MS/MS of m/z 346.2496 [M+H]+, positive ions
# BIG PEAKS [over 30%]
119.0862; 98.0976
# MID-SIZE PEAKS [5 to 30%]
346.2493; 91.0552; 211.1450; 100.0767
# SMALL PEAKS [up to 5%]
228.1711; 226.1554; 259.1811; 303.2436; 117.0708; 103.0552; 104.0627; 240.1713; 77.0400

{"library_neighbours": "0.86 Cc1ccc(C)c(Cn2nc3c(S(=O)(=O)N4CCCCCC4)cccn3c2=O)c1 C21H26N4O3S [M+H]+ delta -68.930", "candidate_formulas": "C20H31N3O2 (+2.0 ppm), C19H36ClNO2 (-3.3 ppm), C15H32ClN7 (+4.5 ppm), C15H29F2N7 (-8.5 ppm); 15 CHNOPSFCl formulas within 10 ppm", "formula": "C20H31N3O2", "diagnostic_ions": "100.0767 = methylene-morpholinium; 91.0552 = benzyl/tropylium", "smiles": "Cc1ccc(CNC(=O)N2CCC(CN3CCOCC3)CC2)c(C)c1", "name": "N-[(2,4-dimethylphenyl)methyl]-4-[(morpholin-4-yl)methyl]piperidine-1-carboxamide", "instrument": "Bruker timsTOF Pro 2", "collision_energy": "20/40/60 eV combined", "ccs": "178.3"}
